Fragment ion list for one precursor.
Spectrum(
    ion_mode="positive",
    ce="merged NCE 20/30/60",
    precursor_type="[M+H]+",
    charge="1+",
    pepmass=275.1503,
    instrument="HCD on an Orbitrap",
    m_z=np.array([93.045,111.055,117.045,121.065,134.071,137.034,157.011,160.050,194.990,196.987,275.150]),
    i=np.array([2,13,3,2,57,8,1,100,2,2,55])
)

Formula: C14H18N4O2
Smiles: CC1(NC(=O)Nc2ccn3ccnc3c2)CCCOC1
